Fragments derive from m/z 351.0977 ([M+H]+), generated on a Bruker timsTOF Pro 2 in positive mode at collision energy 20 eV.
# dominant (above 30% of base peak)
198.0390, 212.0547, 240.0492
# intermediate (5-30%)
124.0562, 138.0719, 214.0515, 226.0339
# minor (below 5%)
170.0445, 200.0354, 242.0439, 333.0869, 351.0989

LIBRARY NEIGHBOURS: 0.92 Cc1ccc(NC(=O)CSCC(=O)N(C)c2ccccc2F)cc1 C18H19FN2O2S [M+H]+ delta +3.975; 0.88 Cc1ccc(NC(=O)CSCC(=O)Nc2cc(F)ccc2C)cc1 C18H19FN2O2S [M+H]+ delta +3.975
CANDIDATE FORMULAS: C17H16F2N2O2S (+1.1 ppm), C14H15ClN6O3 (+2.9 ppm), C13H19ClN2O7 (+6.7 ppm); 118 CHNOPSFCl formulas within 10 ppm
FORMULA: C17H16F2N2O2S
FRAGMENTS: 240.0492 C11H11FNO2S+; 226.0339 C10H9FNO2S+; 124.0562 C7H7FN+
SMILES: Cc1ccc(NC(=O)CSCC(=O)Nc2ccccc2F)cc1F
